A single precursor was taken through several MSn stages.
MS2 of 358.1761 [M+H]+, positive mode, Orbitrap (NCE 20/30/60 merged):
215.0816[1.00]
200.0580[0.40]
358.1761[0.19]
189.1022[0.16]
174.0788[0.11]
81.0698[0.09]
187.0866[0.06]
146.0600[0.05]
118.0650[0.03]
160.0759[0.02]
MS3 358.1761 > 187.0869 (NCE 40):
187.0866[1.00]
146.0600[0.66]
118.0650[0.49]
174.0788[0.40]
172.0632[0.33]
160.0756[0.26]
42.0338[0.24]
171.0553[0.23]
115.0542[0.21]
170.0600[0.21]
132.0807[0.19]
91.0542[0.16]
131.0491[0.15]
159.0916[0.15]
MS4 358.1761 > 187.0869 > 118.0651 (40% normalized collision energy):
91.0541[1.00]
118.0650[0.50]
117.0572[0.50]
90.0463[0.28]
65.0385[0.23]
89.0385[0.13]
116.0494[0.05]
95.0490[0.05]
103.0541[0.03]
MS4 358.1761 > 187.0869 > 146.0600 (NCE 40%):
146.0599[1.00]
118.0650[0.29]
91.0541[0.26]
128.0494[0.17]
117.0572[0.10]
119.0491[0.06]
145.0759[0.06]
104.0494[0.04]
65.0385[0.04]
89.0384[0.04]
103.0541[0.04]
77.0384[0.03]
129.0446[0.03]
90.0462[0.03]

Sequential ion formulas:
C19H24N3O4+ -(C8H13NO3)-> C11H11N2O+ -(C3H3NO)-> C8H8N+
C19H24N3O4+ -(C8H13NO3)-> C11H11N2O+ -(C2H3N)-> C9H8NO+
1. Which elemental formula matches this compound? C19H23N3O4
2. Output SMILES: COc1ccccc1-c1nn(C)cc1C(=O)NC1CCC(C(=O)O)CC1
